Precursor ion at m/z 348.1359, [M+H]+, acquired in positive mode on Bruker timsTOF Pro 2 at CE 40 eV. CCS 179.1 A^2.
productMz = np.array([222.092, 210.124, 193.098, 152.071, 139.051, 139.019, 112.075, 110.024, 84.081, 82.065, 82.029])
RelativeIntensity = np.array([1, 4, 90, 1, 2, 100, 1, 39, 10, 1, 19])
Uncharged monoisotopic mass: 347.1281. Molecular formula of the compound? C17H18FN3O4. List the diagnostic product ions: 84.081 = tetrahydropyridinium (piperidine type). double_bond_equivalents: 10. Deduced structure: Cc1cc(C(=O)N2CCCC(NC(=O)c3cccc(F)c3O)C2)on1.
